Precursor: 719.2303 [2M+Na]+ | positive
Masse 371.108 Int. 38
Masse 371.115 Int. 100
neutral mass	348.1222
formula	C19H16N4O3
smiles	Cc1nc2ccc(C(=O)N3CCc4ccc([N+](=O)[O-])cc43)cc2nc1C
instrument	Bruker timsTOF Pro 2
collision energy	stepped 20/40/60 eV
ccs	275.0
